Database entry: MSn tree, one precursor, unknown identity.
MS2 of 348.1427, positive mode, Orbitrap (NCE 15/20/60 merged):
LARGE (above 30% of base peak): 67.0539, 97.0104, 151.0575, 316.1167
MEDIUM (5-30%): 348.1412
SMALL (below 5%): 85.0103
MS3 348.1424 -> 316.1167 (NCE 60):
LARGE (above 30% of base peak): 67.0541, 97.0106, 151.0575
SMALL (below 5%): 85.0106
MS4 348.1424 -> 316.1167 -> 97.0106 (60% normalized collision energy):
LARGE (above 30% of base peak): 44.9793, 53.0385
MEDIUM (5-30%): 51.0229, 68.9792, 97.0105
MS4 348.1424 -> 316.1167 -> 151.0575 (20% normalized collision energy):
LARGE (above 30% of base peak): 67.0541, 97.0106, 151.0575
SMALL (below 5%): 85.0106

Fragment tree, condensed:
C19H23FNO2S+ -(CH4O)-> C18H19FNOS+ -(C13H14FNO)-> C5H5S+
C19H23FNO2S+ -(CH4O)-> C18H19FNOS+ -(C9H8FNO)-> C9H11S+
- Adduct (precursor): [M+H]+
- Which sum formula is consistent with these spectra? C19H22FNO2S
- Structure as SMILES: COC(CNC(=O)C1(c2cccs2)CCCC1)c1cccc(F)c1
